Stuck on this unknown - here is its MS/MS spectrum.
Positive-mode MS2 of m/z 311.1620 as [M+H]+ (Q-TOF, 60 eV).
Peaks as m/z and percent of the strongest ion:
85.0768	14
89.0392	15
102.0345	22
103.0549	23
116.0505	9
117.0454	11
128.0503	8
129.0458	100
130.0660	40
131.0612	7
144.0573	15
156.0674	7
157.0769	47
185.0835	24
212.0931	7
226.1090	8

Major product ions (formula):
226.1090 C12H12N5+, 212.0931 C11H10N5+, 185.0835 C10H9N4+, 85.0768 C4H9N2+
Formula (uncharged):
C16H18N6O
Identify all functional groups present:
amide, benzene ring, piperazine
Please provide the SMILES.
N1(c2nn3c(C)nnc3c3ccccc23)CCN(C(C)=O)CC1
